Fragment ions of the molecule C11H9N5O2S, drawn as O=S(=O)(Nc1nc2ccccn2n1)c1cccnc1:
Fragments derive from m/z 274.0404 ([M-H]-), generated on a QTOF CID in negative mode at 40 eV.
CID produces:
S, over 30% at m/z 78.036 [C5H4N-], 141.997 [C5H4NO2S-].
M, 5 to 30% at m/z 94.030, 118.042 [C6H4N3-], 133.053 [C6H5N4-].
W, up to 5% at m/z 132.046, 274.044.
Collision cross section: 159.3
